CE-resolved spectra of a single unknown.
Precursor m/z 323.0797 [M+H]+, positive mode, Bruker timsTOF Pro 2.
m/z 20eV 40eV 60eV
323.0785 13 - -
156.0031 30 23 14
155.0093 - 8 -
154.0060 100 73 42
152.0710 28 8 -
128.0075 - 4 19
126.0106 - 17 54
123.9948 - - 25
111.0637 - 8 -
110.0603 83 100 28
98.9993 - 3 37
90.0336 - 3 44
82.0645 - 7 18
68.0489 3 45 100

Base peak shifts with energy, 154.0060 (C7H5ClNO+) first, then 68.0489 (C4H6N+) at the top of the ramp.
Q: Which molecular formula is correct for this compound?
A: C15H15ClN2O4
Q: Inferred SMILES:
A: Cc1noc(C)c1CCC(=O)Nc1cc(Cl)ccc1C(=O)O
